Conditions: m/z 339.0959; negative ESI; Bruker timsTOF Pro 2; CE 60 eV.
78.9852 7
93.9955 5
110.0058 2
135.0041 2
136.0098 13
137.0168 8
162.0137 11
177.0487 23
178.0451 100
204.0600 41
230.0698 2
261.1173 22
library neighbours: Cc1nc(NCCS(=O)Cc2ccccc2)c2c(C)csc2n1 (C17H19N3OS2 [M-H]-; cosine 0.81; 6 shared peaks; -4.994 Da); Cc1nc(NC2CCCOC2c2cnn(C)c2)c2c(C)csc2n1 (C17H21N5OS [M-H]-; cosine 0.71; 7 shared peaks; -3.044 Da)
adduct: [M-H]-
formula: C14H20N4O2S2
precursor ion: C14H19N4O2S2-
fragments: 204.0600 C10H10N3S-, 178.0451 C8H8N3S-, 177.0487 C9H9N2S-
groups: sulfonamide; piperidine; thiophene; pyrimidine
smiles: Cc1nc(NC2CCN(S(C)(=O)=O)CC2)c2c(C)csc2n1
